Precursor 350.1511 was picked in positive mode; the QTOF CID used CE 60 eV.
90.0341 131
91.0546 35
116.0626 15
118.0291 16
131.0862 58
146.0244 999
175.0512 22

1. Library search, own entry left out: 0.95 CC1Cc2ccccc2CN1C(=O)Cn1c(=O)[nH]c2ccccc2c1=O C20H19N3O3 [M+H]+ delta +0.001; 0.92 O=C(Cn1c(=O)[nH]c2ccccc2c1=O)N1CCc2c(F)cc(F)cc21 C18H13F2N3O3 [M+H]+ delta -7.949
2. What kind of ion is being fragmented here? [M+H]+
3. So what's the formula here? C20H19N3O3
4. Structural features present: amide; benzene ring; pyrimidine
5. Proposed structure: CC1c2ccccc2CCN1C(=O)Cn1c(=O)[nH]c2ccccc2c1=O
6. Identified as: 3-[2-(1-methyl-1,2,3,4-tetrahydroisoquinolin-2-yl)-2-oxoethyl]-1,2,3,4-tetrahydroquinazoline-2,4-dione
